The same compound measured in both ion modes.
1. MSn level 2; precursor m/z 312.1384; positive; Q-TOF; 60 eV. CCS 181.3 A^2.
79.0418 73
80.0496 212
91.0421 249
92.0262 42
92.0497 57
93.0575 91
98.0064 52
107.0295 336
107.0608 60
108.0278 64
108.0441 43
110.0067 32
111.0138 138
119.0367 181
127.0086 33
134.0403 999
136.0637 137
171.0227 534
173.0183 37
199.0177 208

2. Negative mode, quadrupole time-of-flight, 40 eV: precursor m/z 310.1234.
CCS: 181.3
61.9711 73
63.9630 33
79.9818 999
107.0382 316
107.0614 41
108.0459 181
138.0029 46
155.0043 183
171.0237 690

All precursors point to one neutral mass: 311.1311 from 312.1384 as [M+H]+; 311.1307 from 310.1234 as [M-H]-.
{"formula": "C14H21N3O3S", "fragments": "from the [M-H]- precursor, 171.0237 C6H7N2O2S-; 155.0043 C6H5NO2S-; 138.0029 C6H4NOS-; 79.9818 H2NO2S-; 61.9711 NOS-", "smiles": "Cc1ncc(S(N)(=O)=O)cc1C(=O)NCC1(C(C)C)CC1", "name": "2-methyl-N-{[1-(propan-2-yl)cyclopropyl]methyl}-5-sulfamoylpyridine-3-carboxamide"}
